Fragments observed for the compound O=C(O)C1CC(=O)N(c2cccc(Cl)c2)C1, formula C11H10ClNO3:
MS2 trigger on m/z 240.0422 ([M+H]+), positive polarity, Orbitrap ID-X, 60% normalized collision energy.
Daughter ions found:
140.026(100.0)
105.057(16.1)
91.018(13.9)
84.081(13.8)
104.049(8.8)
108.044(8.6)
